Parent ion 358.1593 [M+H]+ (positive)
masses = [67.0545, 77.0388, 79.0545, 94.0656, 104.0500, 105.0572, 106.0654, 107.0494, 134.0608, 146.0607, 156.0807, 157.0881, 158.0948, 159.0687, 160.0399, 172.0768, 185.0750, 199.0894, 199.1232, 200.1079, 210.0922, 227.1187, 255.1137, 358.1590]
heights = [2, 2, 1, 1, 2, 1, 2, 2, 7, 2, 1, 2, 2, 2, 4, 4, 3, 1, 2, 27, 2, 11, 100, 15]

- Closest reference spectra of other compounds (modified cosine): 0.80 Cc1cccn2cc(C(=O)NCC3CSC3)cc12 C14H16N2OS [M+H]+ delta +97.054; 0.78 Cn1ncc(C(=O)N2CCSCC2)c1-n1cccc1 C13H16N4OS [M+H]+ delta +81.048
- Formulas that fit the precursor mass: C14H18F3N7O (-1.3 ppm), C19H23N3O2S (+2.6 ppm), C11H19F4N7O2 (-4.5 ppm), C8H20F5N7O3 (-7.7 ppm), C13H28ClN3O4S (+8.7 ppm); 65 CHNOPSFCl formulas within 10 ppm
- State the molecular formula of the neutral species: C19H23N3O2S
- Parent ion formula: C19H24N3O2S+
- Fragment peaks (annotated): 255.1137 C15H15N2O2+; 227.1187 C14H15N2O+; 200.1079 C13H14NO+; 172.0768 C11H10NO+; 160.0399 C9H6NO2+; 134.0608 C8H8NO+
- Proper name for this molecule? 1-cyano-N-[2-methyl-3-(thiomorpholine-4-carbonyl)phenyl]cyclopentane-1-carboxamide
- Any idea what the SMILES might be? Cc1c(NC(=O)C2(C#N)CCCC2)cccc1C(=O)N1CCSCC1
- MS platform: Bruker timsTOF Pro 2
- Energy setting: stepped 20/40/60 eV
- CCS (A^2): 184.8
